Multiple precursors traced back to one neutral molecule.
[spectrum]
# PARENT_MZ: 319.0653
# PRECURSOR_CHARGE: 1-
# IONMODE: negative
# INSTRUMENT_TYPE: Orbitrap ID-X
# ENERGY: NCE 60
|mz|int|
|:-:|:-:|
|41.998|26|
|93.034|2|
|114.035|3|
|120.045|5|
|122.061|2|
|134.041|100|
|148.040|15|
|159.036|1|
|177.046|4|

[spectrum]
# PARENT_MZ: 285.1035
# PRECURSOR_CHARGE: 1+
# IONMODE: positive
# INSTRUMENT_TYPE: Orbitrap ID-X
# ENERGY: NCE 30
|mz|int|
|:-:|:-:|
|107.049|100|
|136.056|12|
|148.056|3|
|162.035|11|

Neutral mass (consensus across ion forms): 284.0959 from 319.0653 as [M+Cl]-, 284.0962 from 285.1035 as [M+H]+
Top-ranked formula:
C16H13FN2O2
Top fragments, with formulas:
from the [M+Cl]- precursor, 177.046 C9H6FN2O-; 148.040 C8H6NO2-; 134.041 C8H5FN-; 120.045 C7H6NO-; 41.998 CNO-
Structure, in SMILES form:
O=C(NCc1cccc(O)c1)c1cc2cc(F)ccc2[nH]1
